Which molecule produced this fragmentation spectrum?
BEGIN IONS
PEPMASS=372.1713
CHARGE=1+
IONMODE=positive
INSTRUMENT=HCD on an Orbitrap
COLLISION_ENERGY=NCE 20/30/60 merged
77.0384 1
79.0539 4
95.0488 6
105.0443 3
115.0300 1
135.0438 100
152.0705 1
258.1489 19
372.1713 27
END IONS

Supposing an [M+H]+ ion, M works out to 372.1713 - 1.0073 = 371.1640 Da.
Accurate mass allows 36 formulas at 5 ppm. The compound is C20H22FN3O3 (-1.3 ppm, 11 rings plus double bonds).
Proposed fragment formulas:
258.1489 C16H20NO2+, loss of C4H3FN2O
135.0438 C8H7O2+, loss of C12H16FN3O; methylenedioxybenzyl or methoxybenzoyl
95.0488 C6H7O+, loss of C14H16FN3O2
79.0539 C6H7+, loss of C14H16FN3O3
Assigned: 5-fluoro-2-{[2-(2-methoxybenzoyl)-octahydrocyclopenta[c]pyrrol-3a-yl]methoxy}pyrimidine / C20H22FN3O3 / C1N(C(=O)c2ccccc2OC)CC2CCCC12COc1ncc(F)cn1
